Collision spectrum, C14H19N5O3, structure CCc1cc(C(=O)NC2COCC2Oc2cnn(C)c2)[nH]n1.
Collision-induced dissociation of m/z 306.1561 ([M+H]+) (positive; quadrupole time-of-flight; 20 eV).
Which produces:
m/z (Th) | Intensity | assignment
:--- | :--- | :---
111.056 | 0.032 | C5H7N2O+
112.076 | 0.046 | 
123.056 | 0.822 | C6H7N2O+
137.072 | 0.041 | C7H9N2O+
139.088 | 0.065 | C7H11N2O+
140.083 | 0.127 | C6H10N3O+
149.072 | 0.096 | C8H9N2O+
166.099 | 0.060 | C8H12N3O+
167.082 | 1.000 | C8H11N2O2+
178.099 | 0.055 | C9H12N3O+
184.109 | 0.145 | C8H14N3O2+
192.114 | 0.064 | C10H14N3O+
208.109 | 0.036 | C10H14N3O2+
262.130 | 0.052 | C12H16N5O2+
288.147 | 0.144 | C14H18N5O2+
306.156 | 0.988 | C14H20N5O3+
CCS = 171.5
